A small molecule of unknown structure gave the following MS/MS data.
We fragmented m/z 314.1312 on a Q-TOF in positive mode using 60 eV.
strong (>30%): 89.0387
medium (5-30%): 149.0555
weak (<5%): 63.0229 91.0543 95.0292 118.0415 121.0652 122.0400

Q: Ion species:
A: [M+H]+
Q: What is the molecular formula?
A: C17H16FN3O2
Q: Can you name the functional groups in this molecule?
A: amide; methoxy; benzene ring; imidazole; aryl fluoride
Q: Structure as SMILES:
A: COCc1ccc(C(=O)NCc2nc3cc(F)ccc3[nH]2)cc1
